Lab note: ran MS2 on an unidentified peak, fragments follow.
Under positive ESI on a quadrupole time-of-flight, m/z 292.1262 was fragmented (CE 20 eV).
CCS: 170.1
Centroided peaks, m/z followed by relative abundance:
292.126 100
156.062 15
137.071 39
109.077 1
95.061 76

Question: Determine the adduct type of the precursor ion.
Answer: [M+H]+
Question: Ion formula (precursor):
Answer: C15H16F2N3O+
Question: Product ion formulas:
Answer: 156.062 C8H8F2N+, 137.071 C7H9N2O+, 95.061 C5H7N2+
Question: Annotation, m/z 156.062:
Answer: C8H8F2N+
Question: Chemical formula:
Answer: C15H15F2N3O
Question: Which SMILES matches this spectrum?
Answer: Cn1cc(CCC(=O)N2CCc3c(F)ccc(F)c32)cn1
